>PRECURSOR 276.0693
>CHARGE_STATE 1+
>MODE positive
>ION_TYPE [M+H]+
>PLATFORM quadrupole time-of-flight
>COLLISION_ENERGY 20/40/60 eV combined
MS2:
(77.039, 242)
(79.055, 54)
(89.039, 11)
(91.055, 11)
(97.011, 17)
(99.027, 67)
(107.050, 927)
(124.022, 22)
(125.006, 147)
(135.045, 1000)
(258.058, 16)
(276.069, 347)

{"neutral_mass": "275.0616", "precursor_ion": "C14H14NO3S+", "fragments": "135.045 C8H7O2+, 107.050 C7H7O+, 77.039 C6H5+", "formula": "C14H13NO3S", "smiles": "Cc1cscc1C(=O)NCc1ccc(C(=O)O)cc1"}
